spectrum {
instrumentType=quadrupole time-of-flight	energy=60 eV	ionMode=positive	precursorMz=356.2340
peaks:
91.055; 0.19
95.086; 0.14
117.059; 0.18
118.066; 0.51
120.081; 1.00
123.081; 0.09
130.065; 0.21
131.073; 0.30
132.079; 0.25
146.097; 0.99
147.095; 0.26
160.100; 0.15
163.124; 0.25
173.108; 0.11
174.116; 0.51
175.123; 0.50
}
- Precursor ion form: [M+H]+
- what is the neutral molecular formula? C21H29N3O2
- Which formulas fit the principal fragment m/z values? 175.123 C11H15N2+, 174.116 C11H14N2+, 163.124 C10H15N2+, 146.097 C10H12N+, 131.073 C9H9N+, 130.065 C9H8N+, 120.081 C8H10N+, 118.066 C8H8N+
- Connectivity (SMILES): CC(=O)N1CCN(c2ccccc2CNC(=O)C2CC23CCCC3)CC1
